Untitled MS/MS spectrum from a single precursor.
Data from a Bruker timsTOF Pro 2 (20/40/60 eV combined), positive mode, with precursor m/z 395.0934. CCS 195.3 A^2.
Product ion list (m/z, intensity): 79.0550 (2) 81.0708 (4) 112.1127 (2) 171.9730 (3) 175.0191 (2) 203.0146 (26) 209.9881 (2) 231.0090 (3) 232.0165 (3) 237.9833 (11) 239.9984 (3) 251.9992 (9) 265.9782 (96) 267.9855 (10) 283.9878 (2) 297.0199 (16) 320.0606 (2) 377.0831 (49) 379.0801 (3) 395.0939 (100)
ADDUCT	[M+H]+
FORMULA	C19H20Cl2N2O3
SMILES	CN(CC1(O)CCCC1)C(=O)c1ccc(Oc2cccc(Cl)c2Cl)nc1
NAME	6-(2,3-dichlorophenoxy)-N-[(1-hydroxycyclopentyl)methyl]-N-methylpyridine-3-carboxamide
